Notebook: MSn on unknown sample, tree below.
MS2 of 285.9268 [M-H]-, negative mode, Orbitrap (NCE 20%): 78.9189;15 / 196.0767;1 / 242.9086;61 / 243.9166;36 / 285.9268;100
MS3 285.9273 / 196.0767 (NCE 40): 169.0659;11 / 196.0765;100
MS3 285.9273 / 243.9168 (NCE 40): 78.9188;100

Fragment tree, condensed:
C10H6BrClNO2-, minus C2H2O gives C8H4BrClNO-
Q: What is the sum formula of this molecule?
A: C10H7BrClNO2
Q: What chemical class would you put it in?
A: Indoles
Q: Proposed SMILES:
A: CC(=O)Oc1c[nH]c2ccc(Br)c(Cl)c12
Q: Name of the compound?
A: 5-Bromo-4-chloro-3-indolyl acetate
